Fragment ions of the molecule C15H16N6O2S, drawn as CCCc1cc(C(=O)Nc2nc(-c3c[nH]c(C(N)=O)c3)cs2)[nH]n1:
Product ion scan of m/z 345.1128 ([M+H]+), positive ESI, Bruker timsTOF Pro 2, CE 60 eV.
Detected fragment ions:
137.072 : 999, 108.032 : 162, 164.028 : 99, 80.037 : 62, 192.023 : 54, 137.017 : 36, 122.006 : 27, 119.990 : 22
